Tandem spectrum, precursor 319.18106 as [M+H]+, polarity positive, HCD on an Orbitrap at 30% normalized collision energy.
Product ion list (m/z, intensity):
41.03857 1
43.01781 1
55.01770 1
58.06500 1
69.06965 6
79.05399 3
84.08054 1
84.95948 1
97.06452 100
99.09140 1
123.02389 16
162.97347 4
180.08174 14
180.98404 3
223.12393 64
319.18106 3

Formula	C18H23FN2O2
Smiles	CC1(C)CC1C(=O)N1CCCN(C(=O)c2ccc(F)cc2)CC1
